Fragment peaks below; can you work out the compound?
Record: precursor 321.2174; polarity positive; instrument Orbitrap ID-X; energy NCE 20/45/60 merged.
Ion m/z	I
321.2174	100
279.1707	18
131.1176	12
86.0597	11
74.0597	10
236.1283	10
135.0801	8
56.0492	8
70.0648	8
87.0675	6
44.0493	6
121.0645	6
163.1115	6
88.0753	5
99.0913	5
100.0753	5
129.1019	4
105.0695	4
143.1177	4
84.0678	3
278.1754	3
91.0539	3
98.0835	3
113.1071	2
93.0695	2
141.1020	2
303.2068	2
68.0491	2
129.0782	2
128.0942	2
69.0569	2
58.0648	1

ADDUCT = [M+H]+
FORMULA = C18H28N2O3
SMILES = Cc1ccc(C(C)C)c(OCC(=O)N2CCN(CCO)CC2)c1
